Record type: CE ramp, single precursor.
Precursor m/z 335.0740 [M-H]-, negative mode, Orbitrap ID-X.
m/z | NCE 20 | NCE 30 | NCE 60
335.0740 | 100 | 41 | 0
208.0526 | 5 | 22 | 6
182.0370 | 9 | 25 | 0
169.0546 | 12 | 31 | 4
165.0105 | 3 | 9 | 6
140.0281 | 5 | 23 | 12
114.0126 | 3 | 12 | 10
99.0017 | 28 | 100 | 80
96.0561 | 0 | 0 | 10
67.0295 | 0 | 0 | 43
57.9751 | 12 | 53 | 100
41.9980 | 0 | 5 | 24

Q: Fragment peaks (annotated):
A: 208.0526 C11H11ClNO-, 182.0370 C9H9ClNO-, 169.0546 C6H9N4S-, 140.0281 C5H6N3S-, 114.0126 C3H4N3S-, 99.0017 C3H3N2S-, 67.0295 C3H3N2-, 41.9980 CNO-
Q: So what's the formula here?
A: C15H17ClN4OS
Q: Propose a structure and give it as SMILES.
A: Cc1nnc(N2CC(NC(=O)CCc3cccc(Cl)c3)C2)s1
